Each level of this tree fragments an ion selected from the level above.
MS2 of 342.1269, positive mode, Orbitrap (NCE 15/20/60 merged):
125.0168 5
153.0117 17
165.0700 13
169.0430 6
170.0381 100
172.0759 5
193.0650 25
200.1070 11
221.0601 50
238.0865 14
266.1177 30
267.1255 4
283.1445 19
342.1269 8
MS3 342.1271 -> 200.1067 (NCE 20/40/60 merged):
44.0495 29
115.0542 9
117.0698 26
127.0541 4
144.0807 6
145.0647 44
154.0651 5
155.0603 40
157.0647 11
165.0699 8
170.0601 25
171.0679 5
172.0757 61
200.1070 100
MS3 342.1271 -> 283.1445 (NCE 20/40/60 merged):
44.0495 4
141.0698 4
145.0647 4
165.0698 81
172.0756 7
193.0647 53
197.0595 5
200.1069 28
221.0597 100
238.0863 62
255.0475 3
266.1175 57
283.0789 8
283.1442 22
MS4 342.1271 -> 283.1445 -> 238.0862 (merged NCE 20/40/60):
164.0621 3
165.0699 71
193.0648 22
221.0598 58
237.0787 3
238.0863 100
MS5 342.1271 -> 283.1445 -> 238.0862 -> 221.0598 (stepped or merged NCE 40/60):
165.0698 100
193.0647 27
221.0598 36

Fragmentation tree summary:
C18H20N3O2S+ -(C5H6N2OS)-> C13H14NO+
C18H20N3O2S+ -(CHNS)-> C17H19N2O2+ -(C2H7N)-> C15H12NO2+ -(H3N)-> C15H9O2+
Give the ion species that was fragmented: [M+H]+
Deduce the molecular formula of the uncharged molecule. C18H19N3O2S
Connectivity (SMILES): CCOc1ccc2ccccc2c1C1NC(=S)NC(C)=C1C(N)=O
